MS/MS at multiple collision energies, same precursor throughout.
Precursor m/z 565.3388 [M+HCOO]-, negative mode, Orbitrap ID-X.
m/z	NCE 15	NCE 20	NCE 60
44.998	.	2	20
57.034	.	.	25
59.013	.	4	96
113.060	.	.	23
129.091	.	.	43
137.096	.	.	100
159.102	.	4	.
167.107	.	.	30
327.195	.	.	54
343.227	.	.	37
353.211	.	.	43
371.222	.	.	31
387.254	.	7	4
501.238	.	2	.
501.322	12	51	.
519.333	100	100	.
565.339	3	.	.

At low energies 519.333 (C30H47O7-) dominates the spectrum; 137.096 (C9H13O-) does so at high energies.
FRAGMENTS: 519.333 C30H47O7-, 501.322 C30H45O6-, 371.222 C23H31O4-, 353.211 C23H29O3-, 343.227 C22H31O3-, 327.195 C21H27O3-, 167.107 C10H15O2-, 137.096 C9H13O-
FORMULA: C30H48O7
SMILES: CC(C)(O)CCC(=O)C(C)(O)C1C(O)CC2(C)C3CC=C4C(CC(O)C(O)C4(C)C)C3(C)C(=O)CC12C
NAME: Cucurbitacin IIb
